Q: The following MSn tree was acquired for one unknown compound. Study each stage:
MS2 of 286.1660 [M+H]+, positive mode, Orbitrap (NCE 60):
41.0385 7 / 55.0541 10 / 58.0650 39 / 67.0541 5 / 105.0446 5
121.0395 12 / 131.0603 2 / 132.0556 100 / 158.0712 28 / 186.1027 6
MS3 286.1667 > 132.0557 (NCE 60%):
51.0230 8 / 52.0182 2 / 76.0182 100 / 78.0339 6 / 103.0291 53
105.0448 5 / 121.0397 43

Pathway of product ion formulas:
C15H20N5O+ -(C8H14N2O)-> C7H6N3+
1. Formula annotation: C15H19N5O
2. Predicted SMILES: N#Cc1ccc(N2CCC(NC(=O)NC3CC3)CC2)nc1
